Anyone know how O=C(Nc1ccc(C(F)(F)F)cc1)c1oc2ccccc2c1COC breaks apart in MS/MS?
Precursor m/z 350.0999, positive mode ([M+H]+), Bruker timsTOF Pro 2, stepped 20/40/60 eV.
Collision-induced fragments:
Intense (> 30 %): [200.033 318.073]
Moderate (5–30 %): [145.026 152.032 172.038 220.074 290.079]
Faint (≤ 5 %): [77.039 103.054 272.069 300.063 319.090]
Ion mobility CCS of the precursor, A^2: 179.3
